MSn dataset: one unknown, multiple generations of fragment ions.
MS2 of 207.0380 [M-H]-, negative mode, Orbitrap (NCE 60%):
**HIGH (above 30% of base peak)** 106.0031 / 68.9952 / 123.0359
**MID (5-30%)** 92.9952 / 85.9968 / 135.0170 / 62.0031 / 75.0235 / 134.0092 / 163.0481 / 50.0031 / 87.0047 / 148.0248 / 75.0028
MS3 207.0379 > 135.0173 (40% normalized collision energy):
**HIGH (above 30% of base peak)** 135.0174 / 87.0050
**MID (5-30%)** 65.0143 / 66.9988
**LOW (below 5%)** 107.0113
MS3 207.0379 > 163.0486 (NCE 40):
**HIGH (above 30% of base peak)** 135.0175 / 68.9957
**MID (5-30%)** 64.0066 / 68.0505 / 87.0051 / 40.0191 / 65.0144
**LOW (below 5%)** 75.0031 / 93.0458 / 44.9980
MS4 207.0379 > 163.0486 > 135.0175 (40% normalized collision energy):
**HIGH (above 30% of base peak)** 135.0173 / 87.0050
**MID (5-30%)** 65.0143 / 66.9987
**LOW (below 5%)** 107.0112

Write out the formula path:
C7H6F3N2O2- -(C3H4O2)-> C4H2F3N2-
C7H6F3N2O2- -(CO2)-> C6H6F3N2- -(C2H4)-> C4H2F3N2-
Formula: C7H7F3N2O2
Smiles: CCn1ncc(C(=O)O)c1C(F)(F)F
